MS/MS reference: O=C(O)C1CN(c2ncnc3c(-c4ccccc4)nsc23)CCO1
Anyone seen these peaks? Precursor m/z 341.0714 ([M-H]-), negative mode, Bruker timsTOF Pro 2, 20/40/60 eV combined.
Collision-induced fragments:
81.9758 ... 2.0, 87.0087 ... 5.3 C3H3O3-, 135.9974 ... 2.2 C5H2N3S-, 138.0134 ... 4.5 C5H4N3S-, 214.0443 ... 10.7 C11H8N3S-, 226.0449 ... 11.4 C12H8N3S-, 227.0405 ... 3.9 C11H7N4S-, 228.0242 ... 69.1, 253.0553 ... 37.9 C13H9N4S-, 271.0666 ... 71.9 C13H11N4OS-, 297.0815 ... 100.0 C15H13N4OS-, 341.0710 ... 37.0 C16H13N4O3S-.
